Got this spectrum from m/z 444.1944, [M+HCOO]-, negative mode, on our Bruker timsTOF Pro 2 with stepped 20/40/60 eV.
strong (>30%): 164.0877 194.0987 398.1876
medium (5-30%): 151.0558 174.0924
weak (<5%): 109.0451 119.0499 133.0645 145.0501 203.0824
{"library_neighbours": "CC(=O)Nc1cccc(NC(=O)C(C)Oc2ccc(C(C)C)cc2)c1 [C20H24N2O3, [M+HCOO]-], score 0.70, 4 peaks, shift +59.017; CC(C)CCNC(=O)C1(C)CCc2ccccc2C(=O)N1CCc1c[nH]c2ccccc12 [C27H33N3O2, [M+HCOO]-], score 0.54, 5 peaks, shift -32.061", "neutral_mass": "399.1958", "candidate_formulas": "C22H26FN3O3 (+0.9 ppm), C25H25N3O2 (+3.8 ppm), C18H22FN9O (+7.7 ppm); 80 CHNOPSFCl formulas within 10 ppm", "formula": "C22H26FN3O3", "fragments": "398.1876 C22H25FN3O3-, 194.0987 C11H13FNO-, 174.0924 C11H12NO-, 164.0877 C10H11FN-, 133.0645 C9H9O-", "smiles": "c1(CNC(=O)N2CCOC(c3ccc(F)c(C)c3)C2)ccc(OCC2CC2)nc1", "name": "N-{[6-(cyclopropylmethoxy)pyridin-3-yl]methyl}-2-(4-fluoro-3-methylphenyl)morpholine-4-carboxamide"}
